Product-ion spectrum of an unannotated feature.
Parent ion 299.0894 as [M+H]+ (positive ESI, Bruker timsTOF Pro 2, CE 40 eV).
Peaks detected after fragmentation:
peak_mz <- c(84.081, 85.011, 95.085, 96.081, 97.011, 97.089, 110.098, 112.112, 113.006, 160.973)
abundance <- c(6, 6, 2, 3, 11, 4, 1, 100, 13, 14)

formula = C13H18N2O2S2
groups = nitrile; sulfonamide; piperidine; thiophene
smiles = N#CC1N(S(=O)(=O)c2cc(C)cs2)CCCC1(C)C
